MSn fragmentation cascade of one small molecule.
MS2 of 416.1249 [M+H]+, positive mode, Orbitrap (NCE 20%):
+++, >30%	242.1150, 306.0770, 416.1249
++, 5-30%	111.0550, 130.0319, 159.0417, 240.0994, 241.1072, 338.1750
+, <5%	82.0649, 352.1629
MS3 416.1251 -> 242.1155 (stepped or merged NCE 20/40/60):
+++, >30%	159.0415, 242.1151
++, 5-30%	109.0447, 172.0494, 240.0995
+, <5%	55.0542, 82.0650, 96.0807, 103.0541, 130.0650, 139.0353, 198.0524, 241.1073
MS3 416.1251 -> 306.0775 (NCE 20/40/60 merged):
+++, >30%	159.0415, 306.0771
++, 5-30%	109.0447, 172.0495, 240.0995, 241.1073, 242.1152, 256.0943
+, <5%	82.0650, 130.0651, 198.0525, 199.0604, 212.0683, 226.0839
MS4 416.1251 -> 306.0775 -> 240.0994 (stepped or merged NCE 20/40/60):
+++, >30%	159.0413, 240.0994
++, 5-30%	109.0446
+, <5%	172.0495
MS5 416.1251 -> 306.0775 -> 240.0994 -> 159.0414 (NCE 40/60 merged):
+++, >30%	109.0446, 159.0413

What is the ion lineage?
C18H21F3N3O3S+ -(C5H6N2O)-> C13H15F3NO2S+
Give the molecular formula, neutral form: C18H20F3N3O3S
Structure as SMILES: Cc1ccc(OCC2CCN(S(=O)(=O)Cc3cccc(C(F)(F)F)c3)C2)nn1
